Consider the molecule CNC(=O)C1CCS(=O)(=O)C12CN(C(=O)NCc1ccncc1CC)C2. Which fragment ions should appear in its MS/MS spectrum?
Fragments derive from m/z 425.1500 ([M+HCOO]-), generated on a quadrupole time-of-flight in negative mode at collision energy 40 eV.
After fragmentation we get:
217.065 : 1.000 C8H13N2O3S-
153.103 : 0.161 C8H13N2O-
160.043 : 0.111 C6H10NO2S-
151.088 : 0.108 C8H11N2O-
128.016 : 0.089 C5H6NOS-
125.071 : 0.084 C6H9N2O-
136.077 : 0.047 C8H10NO-
96.082 : 0.040 C6H10N-
63.963 : 0.035 O2S-
161.072 : 0.033 C9H9N2O-
90.986 : 0.029 C2H3O2S-
64.970 : 0.027 HO2S-
178.099 : 0.027 C9H12N3O-
200.039 : 0.023 C8H10NO3S-
CCS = 197.3
